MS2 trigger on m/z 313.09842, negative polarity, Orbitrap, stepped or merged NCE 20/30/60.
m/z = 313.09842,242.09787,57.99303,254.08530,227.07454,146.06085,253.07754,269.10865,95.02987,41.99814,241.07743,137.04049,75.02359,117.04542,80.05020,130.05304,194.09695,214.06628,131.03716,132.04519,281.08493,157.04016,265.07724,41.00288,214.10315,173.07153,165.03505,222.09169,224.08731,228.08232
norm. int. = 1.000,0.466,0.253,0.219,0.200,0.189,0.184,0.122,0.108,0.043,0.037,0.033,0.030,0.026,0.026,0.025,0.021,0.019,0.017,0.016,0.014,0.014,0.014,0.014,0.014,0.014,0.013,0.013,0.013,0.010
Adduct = [M-H]-
Formula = C17H15FN2O3
Smiles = Fc1cccc(C(=O)C=Cc2cc(C=CC(=O)NO)n(C)c2)c1
